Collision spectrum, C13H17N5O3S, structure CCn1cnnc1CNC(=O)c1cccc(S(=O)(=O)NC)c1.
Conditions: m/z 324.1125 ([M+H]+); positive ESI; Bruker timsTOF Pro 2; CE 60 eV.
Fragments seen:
"122.0604","100"(C7H8NO+) "75.0231","84"(C6H3+) "94.0654","44"(C6H8N+) "77.0388","40"(C6H5+) "105.0338","36"(C7H5O+) "67.0540","20" "170.0274","17"(C7H8NO2S+) "92.0494","16"(C6H6N+) "198.0238","15"(C8H8NO3S+) "107.0126","13" "74.0153","13"(C6H2+) "168.9960","10"(C7H5O3S+) "110.0710","10"(C5H8N3+) "93.0571","9"(C6H7N+) "120.0450","8"(C7H6NO+) "138.9851","8"(C6H3O2S+) "82.0403","7"(C3H4N3+) "109.0286","7" "65.0385","7" "121.0287","6"
CCS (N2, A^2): 182.4
